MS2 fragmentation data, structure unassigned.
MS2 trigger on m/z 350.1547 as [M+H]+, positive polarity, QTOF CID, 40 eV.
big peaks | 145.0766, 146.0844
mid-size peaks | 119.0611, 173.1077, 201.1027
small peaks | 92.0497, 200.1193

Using [M+H]+, the arithmetic 350.1547 - 1.0073 gives 349.1474 Da for M.
59 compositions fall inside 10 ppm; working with C17H23N3O3S (+4.0 ppm; RDBE 8).
Interpreting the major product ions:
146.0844 C9H10N2+, loss of C8H14NO3S
145.0766 C9H9N2+, loss of C8H15NO3S
119.0611 C7H7N2+, loss of C10H17NO3S
Observed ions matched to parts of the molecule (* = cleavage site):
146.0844 *Cc1cn2cccc(C)c2n1
145.0766 *Cc1cn2cccc(C)c2n1
119.0611 *c1cn2cccc(*)c2n1
So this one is N-cyclopentyl-2-({8-methylimidazo[1,2-a]pyridin-2-yl}methanesulfonyl)propanamide, C17H23N3O3S, with SMILES O=S(=O)(Cc1cn2cccc(C)c2n1)C(C)C(=O)NC1CCCC1.
